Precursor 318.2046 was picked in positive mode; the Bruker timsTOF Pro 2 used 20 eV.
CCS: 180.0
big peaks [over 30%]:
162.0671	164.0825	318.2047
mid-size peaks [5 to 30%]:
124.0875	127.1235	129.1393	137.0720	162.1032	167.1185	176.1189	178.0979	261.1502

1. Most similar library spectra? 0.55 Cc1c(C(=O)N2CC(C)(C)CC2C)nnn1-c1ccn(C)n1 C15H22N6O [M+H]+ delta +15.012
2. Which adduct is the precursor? [M+H]+
3. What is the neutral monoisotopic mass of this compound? 317.1964
4. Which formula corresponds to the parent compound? C15H23N7O
5. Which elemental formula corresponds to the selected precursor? C15H24N7O+
6. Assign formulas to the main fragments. 164.0825 C8H10N3O+; 162.0671 C8H8N3O+; 127.1235 C7H15N2+
7. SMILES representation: CCN1CCN(C(=O)c2nnn(-c3cnn(C)c3)c2C)C(C)C1
